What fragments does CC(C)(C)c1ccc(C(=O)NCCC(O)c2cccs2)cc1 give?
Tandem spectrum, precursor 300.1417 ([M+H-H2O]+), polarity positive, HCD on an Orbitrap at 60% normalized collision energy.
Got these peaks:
strong (>30%): 123.0260 [C7H7S+] 161.0959 [C11H13O+]
medium (5-30%): 44.9791 79.0539 [C6H7+]
weak (<5%): 146.0724 [C10H10O+]
